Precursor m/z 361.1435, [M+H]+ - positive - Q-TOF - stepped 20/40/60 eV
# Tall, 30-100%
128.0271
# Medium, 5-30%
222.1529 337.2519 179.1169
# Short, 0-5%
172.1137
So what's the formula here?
C18H21ClN4O2
What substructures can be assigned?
amide, pyridine, pyrrolidine, aryl chloride
What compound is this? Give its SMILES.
CN(Cc1cc(Cl)cn1C)C(=O)C1CCCN1C(=O)c1ccccn1
